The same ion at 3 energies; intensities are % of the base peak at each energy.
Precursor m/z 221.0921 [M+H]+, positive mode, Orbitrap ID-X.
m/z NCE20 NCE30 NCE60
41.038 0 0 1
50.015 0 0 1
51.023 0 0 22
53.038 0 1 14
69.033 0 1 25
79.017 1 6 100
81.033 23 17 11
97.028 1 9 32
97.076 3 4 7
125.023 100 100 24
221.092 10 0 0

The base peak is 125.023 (C6H5O3+) when the collision energy is low and 79.017 (C5H3O+) when it is high.
Q: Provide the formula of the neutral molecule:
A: C11H12N2O3
Q: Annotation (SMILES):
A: Cc1cc(C)n(Cc2ccc(C(=O)O)o2)n1
